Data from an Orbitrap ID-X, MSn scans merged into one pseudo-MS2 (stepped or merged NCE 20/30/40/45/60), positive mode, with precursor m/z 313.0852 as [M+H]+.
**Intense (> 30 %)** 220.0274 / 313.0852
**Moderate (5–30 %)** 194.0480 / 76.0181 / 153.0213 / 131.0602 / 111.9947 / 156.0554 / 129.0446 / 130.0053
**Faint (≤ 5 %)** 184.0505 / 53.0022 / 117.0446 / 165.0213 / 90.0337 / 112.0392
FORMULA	C16H13ClN4O
SMILES	Cc1c(C(=O)Nc2ccccc2)cnn1-c1cccnc1Cl
